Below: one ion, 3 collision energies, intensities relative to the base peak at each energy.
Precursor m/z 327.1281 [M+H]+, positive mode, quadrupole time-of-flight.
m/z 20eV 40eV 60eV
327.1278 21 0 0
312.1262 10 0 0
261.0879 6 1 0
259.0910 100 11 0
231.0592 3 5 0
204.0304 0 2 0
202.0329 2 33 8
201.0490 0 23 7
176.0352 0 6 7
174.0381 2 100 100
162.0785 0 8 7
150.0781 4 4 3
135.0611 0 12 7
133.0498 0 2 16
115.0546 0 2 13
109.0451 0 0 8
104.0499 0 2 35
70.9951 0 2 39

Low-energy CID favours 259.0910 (C14H15N2OS+), whereas high-energy CID favours 174.0381 (C10H8NS+).
- For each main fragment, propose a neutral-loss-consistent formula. 259.0910 C14H15N2OS+; 202.0329 C11H8NOS+; 201.0490 C11H9N2S+; 174.0381 C10H8NS+
- Give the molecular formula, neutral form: C17H18N4OS
- Compound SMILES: O=C(Cc1csc(-c2ccccc2)n1)NCCCn1ccnc1
